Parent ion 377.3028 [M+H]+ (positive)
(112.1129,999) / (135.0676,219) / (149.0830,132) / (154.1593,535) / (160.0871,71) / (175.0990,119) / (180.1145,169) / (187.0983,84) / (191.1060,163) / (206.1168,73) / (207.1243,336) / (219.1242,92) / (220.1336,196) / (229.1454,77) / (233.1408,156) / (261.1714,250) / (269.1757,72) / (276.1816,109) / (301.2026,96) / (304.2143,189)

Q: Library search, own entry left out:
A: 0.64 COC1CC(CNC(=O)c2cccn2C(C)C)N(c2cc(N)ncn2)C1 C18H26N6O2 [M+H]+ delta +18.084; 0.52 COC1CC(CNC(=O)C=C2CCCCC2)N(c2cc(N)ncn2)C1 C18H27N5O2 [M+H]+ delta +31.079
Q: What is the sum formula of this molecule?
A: C20H36N6O
Q: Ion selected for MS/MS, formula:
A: C20H37N6O+
Q: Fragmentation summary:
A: 207.1243 C10H15N4O+, 154.1593 C10H20N+, 112.1129 C7H14N+
Q: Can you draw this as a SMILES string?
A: COC1CC(CN)N(c2cc(NCCC3CCN(C(C)C)CC3)ncn2)C1
Q: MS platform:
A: Bruker timsTOF Pro 2
Q: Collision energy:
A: 60 eV
Q: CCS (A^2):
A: 206.4
